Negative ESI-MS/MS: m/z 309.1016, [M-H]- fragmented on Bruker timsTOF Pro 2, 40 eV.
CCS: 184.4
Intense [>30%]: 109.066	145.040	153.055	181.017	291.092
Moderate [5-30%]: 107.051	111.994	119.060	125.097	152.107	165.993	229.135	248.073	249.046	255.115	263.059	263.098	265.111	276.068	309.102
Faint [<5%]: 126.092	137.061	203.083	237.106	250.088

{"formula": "C15H19ClN2O3", "smiles": "CC(NC(=O)C1CCC(C(=O)O)CC1)c1ccc(Cl)cn1"}
